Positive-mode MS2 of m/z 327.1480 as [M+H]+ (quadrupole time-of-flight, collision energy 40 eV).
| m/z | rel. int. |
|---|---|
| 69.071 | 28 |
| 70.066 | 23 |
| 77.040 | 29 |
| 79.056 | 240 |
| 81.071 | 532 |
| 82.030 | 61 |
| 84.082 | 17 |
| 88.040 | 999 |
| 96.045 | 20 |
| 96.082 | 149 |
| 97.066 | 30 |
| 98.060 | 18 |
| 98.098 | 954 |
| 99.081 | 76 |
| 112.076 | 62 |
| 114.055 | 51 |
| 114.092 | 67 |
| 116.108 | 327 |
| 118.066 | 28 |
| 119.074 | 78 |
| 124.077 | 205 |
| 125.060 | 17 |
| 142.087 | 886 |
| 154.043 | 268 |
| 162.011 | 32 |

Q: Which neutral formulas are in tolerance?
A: C16H23ClN2O3 (+3.1 ppm), C12H21F3N4OS (+5.8 ppm), C10H21F2N6O2P (-7.5 ppm), C16H26Cl2F2 (+8.5 ppm); 44 CHNOPSFCl formulas within 10 ppm
Q: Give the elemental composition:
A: C16H23ClN2O3
Q: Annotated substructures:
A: alcohol; methoxy; urea; benzene ring; piperidine; aryl chloride
Q: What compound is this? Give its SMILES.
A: c1ccc(Cl)cc1C(CNC(=O)N1CCCC(CO)C1)OC
Q: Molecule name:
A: N-[2-(3-chlorophenyl)-2-methoxyethyl]-3-(hydroxymethyl)piperidine-1-carboxamide
